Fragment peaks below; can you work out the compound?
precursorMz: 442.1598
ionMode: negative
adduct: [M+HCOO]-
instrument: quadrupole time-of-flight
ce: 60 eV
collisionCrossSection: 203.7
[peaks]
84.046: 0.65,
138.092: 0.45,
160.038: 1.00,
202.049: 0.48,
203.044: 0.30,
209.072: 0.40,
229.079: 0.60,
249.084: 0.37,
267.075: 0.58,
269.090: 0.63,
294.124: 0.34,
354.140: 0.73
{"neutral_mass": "397.1613", "precursor_ion": "C20H23F3N3O5-", "fragments": "269.090 C13H12F3N2O-; 160.038 C7H5F3N-; 84.046 C4H6NO-", "formula": "C19H22F3N3O3", "rdbe": "9", "groups": "amide; benzene ring; piperidine; trifluoromethyl", "smiles": "CC(=O)Nc1cc(C(=O)N2CCC(NC(=O)C3CC3)CC2)cc(C(F)(F)F)c1", "name": "N-{1-[3-acetamido-5-(trifluoromethyl)benzoyl]piperidin-4-yl}cyclopropanecarboxamide"}
